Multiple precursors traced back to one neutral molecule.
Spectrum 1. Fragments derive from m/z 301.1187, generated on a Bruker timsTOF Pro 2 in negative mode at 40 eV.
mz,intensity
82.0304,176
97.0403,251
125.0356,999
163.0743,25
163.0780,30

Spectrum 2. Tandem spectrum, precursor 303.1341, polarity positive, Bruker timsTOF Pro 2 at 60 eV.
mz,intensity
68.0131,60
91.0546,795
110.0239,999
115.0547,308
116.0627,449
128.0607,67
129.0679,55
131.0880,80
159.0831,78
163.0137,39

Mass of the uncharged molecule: 302.1260 from 301.1187 as [M-H]-; 302.1268 from 303.1341 as [M+H]+.
{"formula": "C16H18N2O4", "fragments": "from the [M-H]- precursor, 163.0780 C10H11O2-; 125.0356 C5H5N2O2-; 97.0403 C4H5N2O-; 82.0304 C4H4NO-", "smiles": "Cc1cccc(CC(CNC(=O)c2ncoc2C)C(=O)O)c1", "name": "3-[(5-methyl-1,3-oxazol-4-yl)formamido]-2-[(3-methylphenyl)methyl]propanoic acid"}
